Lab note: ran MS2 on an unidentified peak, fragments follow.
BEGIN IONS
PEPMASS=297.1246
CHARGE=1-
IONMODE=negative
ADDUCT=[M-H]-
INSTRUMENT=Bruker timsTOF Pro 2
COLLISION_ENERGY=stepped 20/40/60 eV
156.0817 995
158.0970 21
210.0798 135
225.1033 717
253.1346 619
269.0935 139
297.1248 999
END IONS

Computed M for [M-H]-: 297.1246 + 1.0073 = 298.1319
Q: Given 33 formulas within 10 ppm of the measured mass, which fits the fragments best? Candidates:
C8H20FN6O3P +0.1 ppm, 95%
C17H18N2O3 +0.4 ppm, 99%
C9H20ClFN6O2 -0.5 ppm, 95%
C11H19N6O2P +3.9 ppm, 70%
C10H15FN8O2 +5.6 ppm, 71%
Fragment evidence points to C17H18N2O3; deviation +0.4 ppm, 10 rings plus double bonds.
Main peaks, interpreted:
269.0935 C15H13N2O3-, loss of ethylene (C2H4)
253.1346 C16H17N2O-, loss of carbon dioxide (CO2)
225.1033 C14H13N2O-, loss of C3H4O2
210.0798 C13H10N2O-, loss of C4H7O2
156.0817 C11H10N-, loss of C6H7NO3
Bond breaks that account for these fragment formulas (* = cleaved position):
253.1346 *C1(NC(=O)c2cc3cc(C)ccc3nc2C)CCC1
156.0817 *c1cc2cc(C)ccc2nc1C
All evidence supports C17H18N2O3 with the connectivity Cc1ccc2nc(C)c(C(=O)NC3(C(=O)O)CCC3)cc2c1.
